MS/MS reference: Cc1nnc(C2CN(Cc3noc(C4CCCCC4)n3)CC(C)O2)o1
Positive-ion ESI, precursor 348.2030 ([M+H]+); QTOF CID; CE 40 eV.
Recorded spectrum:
strong (>30%): 196.1090 112.0766 111.0560
weak (<5%): 140.0716 127.0510 99.0558 98.0611 84.0812
